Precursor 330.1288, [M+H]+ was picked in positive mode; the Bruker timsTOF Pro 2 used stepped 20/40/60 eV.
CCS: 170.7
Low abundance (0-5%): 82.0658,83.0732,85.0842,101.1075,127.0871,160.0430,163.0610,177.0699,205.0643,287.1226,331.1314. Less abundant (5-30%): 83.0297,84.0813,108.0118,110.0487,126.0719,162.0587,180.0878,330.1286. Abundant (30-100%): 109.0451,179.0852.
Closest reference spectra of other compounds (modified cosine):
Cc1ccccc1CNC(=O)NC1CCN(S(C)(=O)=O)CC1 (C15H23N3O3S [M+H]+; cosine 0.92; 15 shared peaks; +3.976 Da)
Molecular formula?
C14H20FN3O3S
Elemental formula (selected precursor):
C14H21FN3O3S+
Hallmark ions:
109.0451 = fluorobenzyl
Double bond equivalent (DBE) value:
6
What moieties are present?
sulfonamide; urea; benzene ring; pyrrolidine; aryl fluoride
Elucidated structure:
CS(=O)(=O)N1CCC(CNC(=O)NCc2ccc(F)cc2)C1
Which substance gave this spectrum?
1-[(4-fluorophenyl)methyl]-3-[(1-methanesulfonylpyrrolidin-3-yl)methyl]urea
